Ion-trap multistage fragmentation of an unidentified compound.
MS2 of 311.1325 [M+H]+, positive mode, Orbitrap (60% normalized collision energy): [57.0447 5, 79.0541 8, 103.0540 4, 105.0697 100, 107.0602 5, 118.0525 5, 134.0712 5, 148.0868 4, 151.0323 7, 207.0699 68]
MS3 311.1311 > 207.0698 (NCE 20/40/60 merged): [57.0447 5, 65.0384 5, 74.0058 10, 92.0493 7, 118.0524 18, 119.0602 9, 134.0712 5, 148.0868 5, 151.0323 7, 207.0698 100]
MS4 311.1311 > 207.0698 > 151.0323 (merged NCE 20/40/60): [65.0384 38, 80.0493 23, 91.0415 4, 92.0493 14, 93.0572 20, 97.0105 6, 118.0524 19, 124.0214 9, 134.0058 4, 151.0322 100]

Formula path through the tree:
C17H19N4S+ -(C8H8)-> C9H11N4S+ -(C2H4N2)-> C7H7N2S+
{"formula": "C17H18N4S", "smiles": "Cc1ccc(CSc2nnc(-c3ccc(N)cc3)n2C)cc1"}
